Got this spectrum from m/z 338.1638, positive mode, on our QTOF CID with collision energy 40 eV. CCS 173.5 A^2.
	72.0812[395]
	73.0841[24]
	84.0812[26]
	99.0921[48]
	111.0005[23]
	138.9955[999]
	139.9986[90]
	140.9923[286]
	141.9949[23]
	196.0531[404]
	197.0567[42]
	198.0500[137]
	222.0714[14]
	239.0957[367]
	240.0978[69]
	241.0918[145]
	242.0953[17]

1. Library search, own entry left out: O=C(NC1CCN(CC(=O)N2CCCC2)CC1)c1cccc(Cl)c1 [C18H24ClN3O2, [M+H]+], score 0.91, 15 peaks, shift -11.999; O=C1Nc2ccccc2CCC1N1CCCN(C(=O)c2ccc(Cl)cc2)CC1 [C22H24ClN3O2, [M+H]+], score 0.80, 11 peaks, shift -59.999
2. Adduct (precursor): [M+H]+
3. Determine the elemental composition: C17H24ClN3O2
4. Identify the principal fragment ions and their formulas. 239.0957 C12H16ClN2O+, 196.0531 C10H11ClNO+, 138.9955 C7H4ClO+, 99.0921 C5H11N2+, 72.0812 C4H10N+
5. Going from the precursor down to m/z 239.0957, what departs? C5H9NO
6. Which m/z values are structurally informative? 72.0812 = valine immonium
7. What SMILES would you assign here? CC(C)C(N)C(=O)N1CCCN(C(=O)c2ccccc2Cl)CC1
